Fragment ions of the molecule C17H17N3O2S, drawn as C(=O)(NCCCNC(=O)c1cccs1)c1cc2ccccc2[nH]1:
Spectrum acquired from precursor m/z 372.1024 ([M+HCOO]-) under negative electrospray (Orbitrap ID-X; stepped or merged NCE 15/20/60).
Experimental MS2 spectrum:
41.998;37%
82.995;35%
116.050;14%
199.087;4%
242.092;9%
326.095;100%
